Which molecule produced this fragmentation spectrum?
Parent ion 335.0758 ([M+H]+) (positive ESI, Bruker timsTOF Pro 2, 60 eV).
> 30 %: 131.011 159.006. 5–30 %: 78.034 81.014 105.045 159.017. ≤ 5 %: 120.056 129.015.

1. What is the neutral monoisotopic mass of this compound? 334.0678
2. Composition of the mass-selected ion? C15H10F3N4O2+
3. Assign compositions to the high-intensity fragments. 159.006 C7H2F3O+, 131.011 C6H2F3+, 78.034 C5H4N+
4. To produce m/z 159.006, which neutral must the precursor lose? C8H8N4O
5. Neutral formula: C15H9F3N4O2
6. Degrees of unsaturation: 12
7. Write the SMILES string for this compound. O=C(NCc1nc(-c2ccccn2)no1)c1cc(F)c(F)c(F)c1
